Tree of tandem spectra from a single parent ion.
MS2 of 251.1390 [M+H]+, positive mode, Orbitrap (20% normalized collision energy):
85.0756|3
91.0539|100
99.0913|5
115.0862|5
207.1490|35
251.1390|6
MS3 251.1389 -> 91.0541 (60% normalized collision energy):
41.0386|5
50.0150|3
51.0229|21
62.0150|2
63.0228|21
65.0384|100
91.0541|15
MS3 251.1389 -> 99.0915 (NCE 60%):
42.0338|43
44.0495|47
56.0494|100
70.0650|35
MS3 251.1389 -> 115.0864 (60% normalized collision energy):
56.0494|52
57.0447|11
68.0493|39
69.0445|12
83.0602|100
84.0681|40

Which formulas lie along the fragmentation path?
C13H19N2O3+ -(C6H12N2O3)-> C7H7+
C13H19N2O3+ -(C8H8O3)-> C5H11N2+
C13H19N2O3+ -(C8H8O2)-> C5H11N2O+
FORMULA: C13H18N2O3
SMILES: O=C(OCc1ccccc1)N1CCNCC1CO
